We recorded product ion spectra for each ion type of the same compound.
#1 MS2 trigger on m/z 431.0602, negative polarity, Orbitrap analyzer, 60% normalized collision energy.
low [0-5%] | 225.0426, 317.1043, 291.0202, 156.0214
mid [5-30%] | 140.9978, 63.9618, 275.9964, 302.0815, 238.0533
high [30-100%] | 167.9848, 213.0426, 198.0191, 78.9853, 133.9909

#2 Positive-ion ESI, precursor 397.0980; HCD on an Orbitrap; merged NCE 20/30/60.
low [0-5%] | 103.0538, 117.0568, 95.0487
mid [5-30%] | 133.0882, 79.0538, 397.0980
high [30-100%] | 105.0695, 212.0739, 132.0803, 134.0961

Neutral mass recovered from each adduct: 396.0908 from 431.0602 as [M+Cl]-, 396.0907 from 397.0980 as [M+H]+.
FORMULA: C18H21ClN2O4S
FRAGMENTS: from the [M+H]+ precursor, 212.0739 C10H14NO2S+; 134.0961 C9H12N+; 133.0882 C9H11N+; 132.0803 C9H10N+; 105.0695 C8H9+
SMILES: COc1ccc(NC(=O)CN(CCc2ccccc2)S(C)(=O)=O)cc1Cl
NAME: N-(3-chloro-4-methoxyphenyl)-2-[(methylsulfonyl)(2-phenylethyl)amino]acetamide
